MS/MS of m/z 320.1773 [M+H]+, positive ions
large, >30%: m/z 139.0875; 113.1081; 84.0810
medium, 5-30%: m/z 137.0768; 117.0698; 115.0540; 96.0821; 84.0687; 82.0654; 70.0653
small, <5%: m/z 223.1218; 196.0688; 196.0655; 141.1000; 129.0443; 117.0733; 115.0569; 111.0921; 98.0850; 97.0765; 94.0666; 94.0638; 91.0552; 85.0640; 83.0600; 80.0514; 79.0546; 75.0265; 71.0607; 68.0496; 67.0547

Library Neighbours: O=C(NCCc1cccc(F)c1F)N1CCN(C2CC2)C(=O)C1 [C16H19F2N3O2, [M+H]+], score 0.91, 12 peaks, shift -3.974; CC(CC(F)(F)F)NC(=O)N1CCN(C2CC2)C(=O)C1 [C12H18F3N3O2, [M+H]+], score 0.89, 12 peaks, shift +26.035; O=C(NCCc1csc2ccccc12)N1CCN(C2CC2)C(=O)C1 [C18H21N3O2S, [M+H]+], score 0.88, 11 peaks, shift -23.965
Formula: C17H22FN3O2
Fragments: 137.0768 C9H10F+; 115.0540 C9H7+; 113.1081 C6H13N2+; 96.0821 C6H10N+; 84.0810 C5H10N+; 84.0687 C4H8N2+; 82.0654 C5H8N+; 70.0653 C4H8N+
Smiles: C1C(=O)N(C2CC2)CCN1C(=O)NCCc1ccc(F)cc1C
Name: 4-cyclopropyl-N-[2-(4-fluoro-2-methylphenyl)ethyl]-3-oxopiperazine-1-carboxamide
Instrument: Bruker timsTOF Pro 2
Collision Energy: 40 eV
Ccs: 170.3
